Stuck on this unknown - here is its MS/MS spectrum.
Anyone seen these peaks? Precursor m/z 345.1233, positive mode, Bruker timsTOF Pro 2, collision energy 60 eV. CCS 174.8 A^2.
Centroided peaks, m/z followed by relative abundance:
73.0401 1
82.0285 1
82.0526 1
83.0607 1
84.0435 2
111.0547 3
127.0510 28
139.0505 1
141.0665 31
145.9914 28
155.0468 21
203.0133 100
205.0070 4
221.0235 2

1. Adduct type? [M+H]+
2. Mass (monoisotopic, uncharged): 344.1154
3. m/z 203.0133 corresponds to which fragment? C6H7N2O4S+
4. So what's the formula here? C13H20N4O5S
5. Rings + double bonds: 6
6. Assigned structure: Cn1cc(S(=O)(=O)N(CC(N)=O)C2CCCC2)c(=O)n(C)c1=O
7. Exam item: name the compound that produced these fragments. 2-(N-cyclopentyl-1,3-dimethyl-2,4-dioxo-1,2,3,4-tetrahydropyrimidine-5-sulfonamido)acetamide
